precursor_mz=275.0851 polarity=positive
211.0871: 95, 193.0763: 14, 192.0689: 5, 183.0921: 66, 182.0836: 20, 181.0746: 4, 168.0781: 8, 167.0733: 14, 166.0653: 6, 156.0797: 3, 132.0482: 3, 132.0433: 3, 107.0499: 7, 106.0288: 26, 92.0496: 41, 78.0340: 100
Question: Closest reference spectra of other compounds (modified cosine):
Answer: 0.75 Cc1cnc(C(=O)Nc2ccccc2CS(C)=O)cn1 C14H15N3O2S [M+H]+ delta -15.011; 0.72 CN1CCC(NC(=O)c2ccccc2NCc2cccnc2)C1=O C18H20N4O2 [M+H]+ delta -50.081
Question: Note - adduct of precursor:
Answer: [M+H]+
Question: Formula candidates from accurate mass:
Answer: C14H14N2O2S (+0.8 ppm), C9H17F2O5P (-1.3 ppm), C13H16ClFO3 (+2.3 ppm), C9H14F4N2OS (+5.6 ppm); 41 CHNOPSFCl formulas within 10 ppm
Question: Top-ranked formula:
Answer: C14H14N2O2S
Question: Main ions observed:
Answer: 211.0871 C13H11N2O+, 183.0921 C12H11N2+, 106.0288 C6H4NO+, 92.0496 C6H6N+, 78.0340 C5H4N+
Question: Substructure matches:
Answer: amide; benzene ring; pyridine
Question: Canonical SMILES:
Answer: CS(=O)Cc1ccccc1NC(=O)c1ccccn1
Question: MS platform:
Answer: Bruker timsTOF Pro 2
Question: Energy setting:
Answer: 40 eV
Question: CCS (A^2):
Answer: 157.6
